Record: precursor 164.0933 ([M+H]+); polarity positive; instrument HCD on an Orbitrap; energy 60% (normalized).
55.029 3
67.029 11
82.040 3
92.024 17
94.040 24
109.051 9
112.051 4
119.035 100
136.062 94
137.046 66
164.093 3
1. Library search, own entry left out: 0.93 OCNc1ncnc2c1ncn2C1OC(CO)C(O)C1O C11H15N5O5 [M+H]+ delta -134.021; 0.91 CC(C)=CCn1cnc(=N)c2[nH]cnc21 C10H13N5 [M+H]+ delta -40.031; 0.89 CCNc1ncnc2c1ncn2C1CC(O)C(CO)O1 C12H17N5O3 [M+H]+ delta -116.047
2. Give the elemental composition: C7H9N5
3. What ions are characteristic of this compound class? 136.062 = protonated adenine
4. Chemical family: Imidazopyrimidines / Purines and purine derivatives
5. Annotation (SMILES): CCn1cnc2c(N)ncnc21
6. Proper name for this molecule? 9-Ethyladenine
